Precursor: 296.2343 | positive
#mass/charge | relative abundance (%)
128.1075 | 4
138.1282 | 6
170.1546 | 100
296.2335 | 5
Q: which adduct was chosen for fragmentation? [M+H]+. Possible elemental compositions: C16H29N3O2 (+3.5 ppm), C11H30ClN7 (+6.4 ppm), C11H27F2N7 (-8.7 ppm), C9H26FN9O (+8.8 ppm); 6 CHNOPSFCl formulas within 10 ppm. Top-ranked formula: C16H29N3O2. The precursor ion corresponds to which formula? C16H30N3O2+. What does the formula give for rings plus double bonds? 4. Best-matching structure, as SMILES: CCCC1(COC)CCCN1Cc1nc(CC(C)C)no1. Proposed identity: 5-{[2-(methoxymethyl)-2-propylpyrrolidin-1-yl]methyl}-3-(2-methylpropyl)-1,2,4-oxadiazole. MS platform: Bruker timsTOF Pro 2. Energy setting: 20 eV. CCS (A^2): 175.2.
